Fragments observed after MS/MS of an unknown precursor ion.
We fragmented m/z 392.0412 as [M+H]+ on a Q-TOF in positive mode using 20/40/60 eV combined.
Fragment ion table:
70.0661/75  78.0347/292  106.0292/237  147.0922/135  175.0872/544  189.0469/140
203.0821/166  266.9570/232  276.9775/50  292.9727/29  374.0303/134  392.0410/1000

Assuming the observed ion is [M+H]+, M is 392.0412 - 1.0073 = 391.0339 Da.
The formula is C17H15BrFN3O2 (+1.9 ppm, RDBE 11).
Explaining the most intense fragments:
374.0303 C17H14BrFN3O+, loss of water (H2O)
203.0821 C11H11N2O2+, loss of C6H5BrFN
147.0922 C9H11N2+, loss of C8H5BrFNO2
106.0292 C6H4NO+, loss of C11H12BrFN2O
70.0661 C4H8N+, loss of C13H8BrFN2O2; pyrrolinium (proline/pyrrolidine immonium)
Annotated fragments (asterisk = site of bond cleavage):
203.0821 *C(=O)c1cccc(C(=O)N2CCCC2)n1
70.0661 *N1CCCC1
Formula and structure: C17H15BrFN3O2; O=C(Nc1ccc(F)cc1Br)c1cccc(C(=O)N2CCCC2)n1
